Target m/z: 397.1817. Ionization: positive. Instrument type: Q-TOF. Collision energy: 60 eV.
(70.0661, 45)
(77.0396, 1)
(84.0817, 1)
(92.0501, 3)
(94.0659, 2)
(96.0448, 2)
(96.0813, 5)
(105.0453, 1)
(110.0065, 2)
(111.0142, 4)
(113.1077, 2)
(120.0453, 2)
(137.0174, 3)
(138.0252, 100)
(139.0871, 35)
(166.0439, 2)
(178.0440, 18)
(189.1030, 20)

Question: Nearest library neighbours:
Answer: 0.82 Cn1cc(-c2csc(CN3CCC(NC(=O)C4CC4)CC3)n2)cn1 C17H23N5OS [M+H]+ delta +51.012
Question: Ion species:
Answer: [M+H]+
Question: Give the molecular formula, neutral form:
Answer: C20H24N6OS
Question: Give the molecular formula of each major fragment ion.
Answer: 189.1030 C11H13N2O+; 178.0440 C8H8N3S+; 139.0871 C7H11N2O+; 138.0252 C6H6N2S+; 70.0661 C4H8N+
Question: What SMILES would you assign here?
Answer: Cn1cc(-c2csc(CN3CCC(NC(=O)Nc4ccccc4)CC3)n2)cn1
